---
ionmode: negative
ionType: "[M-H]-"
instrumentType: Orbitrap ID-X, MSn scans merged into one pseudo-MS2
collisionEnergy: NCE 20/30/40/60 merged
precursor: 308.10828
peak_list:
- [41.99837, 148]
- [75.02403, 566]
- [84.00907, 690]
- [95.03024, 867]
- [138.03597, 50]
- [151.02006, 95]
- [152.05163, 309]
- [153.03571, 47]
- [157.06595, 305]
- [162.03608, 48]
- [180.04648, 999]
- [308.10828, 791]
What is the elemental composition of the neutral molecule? C19H16FNO2
Structure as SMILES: O=C(NCC(O)c1cccc2ccccc12)c1cccc(F)c1
